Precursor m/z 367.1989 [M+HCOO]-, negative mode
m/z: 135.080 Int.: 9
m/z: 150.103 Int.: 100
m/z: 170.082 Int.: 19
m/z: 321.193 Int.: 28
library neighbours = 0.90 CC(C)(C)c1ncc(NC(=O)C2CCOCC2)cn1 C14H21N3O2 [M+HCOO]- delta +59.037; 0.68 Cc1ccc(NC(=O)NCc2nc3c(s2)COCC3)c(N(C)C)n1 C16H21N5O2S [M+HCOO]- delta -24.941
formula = C16H26N4O3
fragments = 321.193 C16H25N4O3-, 170.082 C8H12NO3-, 150.103 C8H12N3-
smiles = n1cc(NC(=O)NCC2(CCO)CCOC2)cnc1C(C)(C)C
instrument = Bruker timsTOF Pro 2
collision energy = 20/40/60 eV combined
ccs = 275.7
